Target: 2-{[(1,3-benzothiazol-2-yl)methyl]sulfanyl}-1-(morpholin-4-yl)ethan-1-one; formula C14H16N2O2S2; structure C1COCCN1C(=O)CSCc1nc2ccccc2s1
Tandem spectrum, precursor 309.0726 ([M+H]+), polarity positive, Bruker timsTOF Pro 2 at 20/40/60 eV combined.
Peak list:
86.060:5[C4H8NO+] 88.076:15[C4H10NO+] 109.011:11 130.087:5[C6H12NO2+] 132.048:15[C5H10NOS+] 136.022:58[C7H6NS+] 148.022:42[C8H6NS+] 150.038:26[C8H8NS+] 160.043:18[C6H10NO2S+] 179.994:100[C8H6NS2+] 181.990:11 194.010:19[C9H8NS2+] 222.005:55[C10H8NOS2+] 224.001:6 309.073:62[C14H17N2O2S2+]
